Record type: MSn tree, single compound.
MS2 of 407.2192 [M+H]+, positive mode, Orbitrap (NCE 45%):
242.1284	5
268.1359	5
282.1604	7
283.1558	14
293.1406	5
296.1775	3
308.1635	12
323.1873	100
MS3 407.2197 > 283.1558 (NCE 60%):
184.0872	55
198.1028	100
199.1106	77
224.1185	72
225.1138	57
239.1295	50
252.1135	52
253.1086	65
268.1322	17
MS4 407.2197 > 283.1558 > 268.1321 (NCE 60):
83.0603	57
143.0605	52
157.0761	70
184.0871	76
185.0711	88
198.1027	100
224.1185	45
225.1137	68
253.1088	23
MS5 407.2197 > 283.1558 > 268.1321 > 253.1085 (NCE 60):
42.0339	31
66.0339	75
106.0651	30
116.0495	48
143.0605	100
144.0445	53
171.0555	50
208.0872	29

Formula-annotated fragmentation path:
C22H27N6O2+ -(C6H8N2O)-> C16H19N4O+ -(CH3)-> C15H16N4O+ -(CH3)-> C14H13N4O+
What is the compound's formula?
C22H26N6O2
Name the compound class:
Organoheterocyclic compounds > Azoles
Compound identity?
Verucerfont
Report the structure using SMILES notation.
CCC(Nc1cc(C)nc2c(-c3ccc(OC)cc3C)c(C)nn12)c1nc(C)no1
